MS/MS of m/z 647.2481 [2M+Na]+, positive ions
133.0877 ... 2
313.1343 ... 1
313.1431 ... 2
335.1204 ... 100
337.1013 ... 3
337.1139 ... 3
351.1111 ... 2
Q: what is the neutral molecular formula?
C18H20N2OS
SMILES:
c1ccc(SC2CCCC2)c(NC(=O)c2ccc(C)nc2)c1
Instrument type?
Bruker timsTOF Pro 2
Collision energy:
20/40/60 eV combined
Collision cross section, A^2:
259.9
